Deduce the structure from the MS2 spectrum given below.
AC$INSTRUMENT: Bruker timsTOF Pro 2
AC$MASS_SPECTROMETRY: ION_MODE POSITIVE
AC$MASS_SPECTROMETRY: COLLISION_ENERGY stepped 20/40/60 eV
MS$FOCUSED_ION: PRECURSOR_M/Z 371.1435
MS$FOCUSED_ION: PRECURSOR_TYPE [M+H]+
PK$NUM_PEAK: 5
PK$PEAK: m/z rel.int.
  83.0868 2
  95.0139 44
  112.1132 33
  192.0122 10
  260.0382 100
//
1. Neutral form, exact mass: 370.1351
2. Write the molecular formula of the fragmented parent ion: C20H23N2O3S+
3. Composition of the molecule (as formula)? C20H22N2O3S
4. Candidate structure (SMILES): c1(NC(=O)c2ccco2)sc2c(c1C(=O)N1CC(C)=CC(C)C1)CCC2
